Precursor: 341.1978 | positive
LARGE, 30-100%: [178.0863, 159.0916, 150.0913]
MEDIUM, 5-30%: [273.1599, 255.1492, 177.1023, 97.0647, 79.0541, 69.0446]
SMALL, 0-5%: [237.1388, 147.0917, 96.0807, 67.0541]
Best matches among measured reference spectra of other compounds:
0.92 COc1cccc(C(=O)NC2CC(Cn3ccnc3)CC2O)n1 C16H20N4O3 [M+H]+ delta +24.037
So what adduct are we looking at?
[M+H]+
Formulas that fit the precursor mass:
C19H24N4O2 (+1.8 ppm), C19H32OS2 (+3.1 ppm), C9H25FN10OS (-3.6 ppm); 19 CHNOPSFCl formulas within 5 ppm
Top-ranked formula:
C19H24N4O2
What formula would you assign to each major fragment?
177.1023 C10H13N2O+, 159.0916 C10H11N2+, 150.0913 C9H12NO+
What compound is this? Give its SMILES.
O=C(NC1CC(Cn2ccnc2)CC1O)c1cc2c(cn1)CCCC2
Which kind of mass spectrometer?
Orbitrap ID-X
CE:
NCE 45
